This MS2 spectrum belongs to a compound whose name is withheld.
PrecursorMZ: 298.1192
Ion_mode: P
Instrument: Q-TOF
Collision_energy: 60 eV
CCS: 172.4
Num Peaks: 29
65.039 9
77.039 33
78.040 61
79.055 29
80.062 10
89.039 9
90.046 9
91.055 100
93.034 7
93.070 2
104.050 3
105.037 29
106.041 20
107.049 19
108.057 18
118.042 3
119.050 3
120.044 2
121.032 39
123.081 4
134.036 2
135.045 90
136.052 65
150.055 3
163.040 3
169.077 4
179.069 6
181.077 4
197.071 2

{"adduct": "[M+H]+", "formula": "C16H15N3O3", "smiles": "COc1ccc(-c2nc(-c3ccccn3)no2)c(C)c1OC"}
